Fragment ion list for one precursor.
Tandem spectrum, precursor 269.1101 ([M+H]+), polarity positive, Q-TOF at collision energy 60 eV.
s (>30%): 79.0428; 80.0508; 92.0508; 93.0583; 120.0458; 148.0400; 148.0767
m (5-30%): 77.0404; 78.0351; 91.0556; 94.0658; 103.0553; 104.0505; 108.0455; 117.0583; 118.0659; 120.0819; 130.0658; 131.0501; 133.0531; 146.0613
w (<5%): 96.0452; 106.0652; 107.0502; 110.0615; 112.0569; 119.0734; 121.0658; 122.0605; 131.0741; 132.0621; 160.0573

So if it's [M+H]+, the molecule itself is 269.1101 - 1.0073 = 268.1028 Da.
formula_candidates=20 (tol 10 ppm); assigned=C13H14F2N2O2; error=+1.8 ppm; rdbe=7
My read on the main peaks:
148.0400 C8H6NO2+, loss of C5H9F2N
146.0613 C6H9FNO2+, loss of C7H6FN
132.0621 C6H8F2N+, loss of C7H7NO2
130.0658 C6H9FNO+, loss of C7H6FNO
119.0734 C8H9N+, loss of C5H6F2NO2
117.0583 C5H8FNO+, loss of C8H7FNO
104.0505 C4H7FNO+, loss of C9H8FNO
All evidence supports C13H14F2N2O2 with the connectivity O=C(C1CCOC1c1ccncc1)N1CC(F)(F)C1.
